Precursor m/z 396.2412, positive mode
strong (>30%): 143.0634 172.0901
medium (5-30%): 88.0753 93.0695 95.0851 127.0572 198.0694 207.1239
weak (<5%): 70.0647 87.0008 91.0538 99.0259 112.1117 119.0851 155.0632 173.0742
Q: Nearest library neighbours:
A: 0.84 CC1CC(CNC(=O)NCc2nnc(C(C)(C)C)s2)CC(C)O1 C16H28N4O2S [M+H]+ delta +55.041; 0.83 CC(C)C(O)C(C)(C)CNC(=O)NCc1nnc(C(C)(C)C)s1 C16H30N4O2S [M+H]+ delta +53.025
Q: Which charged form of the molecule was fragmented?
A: [M+H]+
Q: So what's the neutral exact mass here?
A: 395.2355
Q: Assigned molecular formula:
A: C19H33N5O2S
Q: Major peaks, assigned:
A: 198.0694 C8H12N3OS+, 172.0901 C7H14N3S+, 143.0634 C6H11N2S+, 93.0695 C7H9+, 88.0753 C4H10NO+
Q: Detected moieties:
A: tertiary amine; urea; morpholine
Q: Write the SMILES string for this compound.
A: C1CCCCC1(CNC(=O)NCc1nnc(C(C)(C)C)s1)N1CCOCC1
Q: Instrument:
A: Orbitrap ID-X
Q: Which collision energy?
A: NCE 60%
